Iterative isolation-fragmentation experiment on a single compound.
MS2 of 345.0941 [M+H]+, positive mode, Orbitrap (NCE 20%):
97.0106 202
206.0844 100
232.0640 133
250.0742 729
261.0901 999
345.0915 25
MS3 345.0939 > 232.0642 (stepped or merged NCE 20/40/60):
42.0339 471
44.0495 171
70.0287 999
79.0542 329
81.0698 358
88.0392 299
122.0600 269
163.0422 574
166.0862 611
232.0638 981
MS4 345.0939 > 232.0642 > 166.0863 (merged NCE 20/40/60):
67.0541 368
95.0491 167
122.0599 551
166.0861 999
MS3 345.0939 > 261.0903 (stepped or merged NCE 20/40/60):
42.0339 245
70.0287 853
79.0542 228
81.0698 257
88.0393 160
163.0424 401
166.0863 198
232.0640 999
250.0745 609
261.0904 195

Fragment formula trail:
C14H21N2O4S2+ -(C5H7NS)-> C9H14NO4S+ -(H2O2S)-> C9H12NO2+
C14H21N2O4S2+ -(C4H4S)-> C10H17N2O4S+
Molecular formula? C14H20N2O4S2. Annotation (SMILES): O=C(NCc1cccs1)N1CCOC2(CCS(=O)(=O)CC2)C1.
